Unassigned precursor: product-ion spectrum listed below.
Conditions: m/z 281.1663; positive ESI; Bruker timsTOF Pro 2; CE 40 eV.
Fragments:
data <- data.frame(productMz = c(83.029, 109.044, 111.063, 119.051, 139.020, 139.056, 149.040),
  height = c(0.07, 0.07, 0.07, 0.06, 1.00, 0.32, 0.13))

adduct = [M+H]+
formula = C15H21FN2O2
smiles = CCOc1c(F)cccc1C(=O)N1CCC(NC)CC1
